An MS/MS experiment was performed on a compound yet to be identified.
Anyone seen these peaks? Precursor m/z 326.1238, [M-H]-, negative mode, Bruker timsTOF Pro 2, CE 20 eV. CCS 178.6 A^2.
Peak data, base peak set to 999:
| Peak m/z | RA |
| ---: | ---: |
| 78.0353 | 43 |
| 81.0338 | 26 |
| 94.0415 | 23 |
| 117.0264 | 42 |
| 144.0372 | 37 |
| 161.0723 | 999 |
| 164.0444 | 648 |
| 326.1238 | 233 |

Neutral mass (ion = [M-H]-): 326.1238 + 1.0073 = 327.1311 Da.
Of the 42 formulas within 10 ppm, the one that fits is C14H16F3N5O (+1.2 ppm, RDBE 8).
Interpreting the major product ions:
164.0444 C5H5F3N3-, loss of C9H10N2O
161.0723 C9H9N2O-, loss of C5H6F3N3
144.0372 C5H4F2N3-, loss of C9H11FN2O
78.0353 C5H4N-, loss of C9H11F3N4O
In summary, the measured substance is CCC(NC(=O)Nc1cnn(CC(F)(F)F)c1)c1ccncc1, of composition C14H16F3N5O.
